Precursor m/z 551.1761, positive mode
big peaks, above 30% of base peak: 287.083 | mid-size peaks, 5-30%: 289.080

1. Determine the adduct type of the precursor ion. [2M+Na]+
2. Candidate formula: C13H16N2O2S
3. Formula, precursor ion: C26H32N4NaO4S2+
4. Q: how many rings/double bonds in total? 7
5. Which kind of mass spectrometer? Bruker timsTOF Pro 2
6. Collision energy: 40 eV
7. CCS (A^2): 219.2
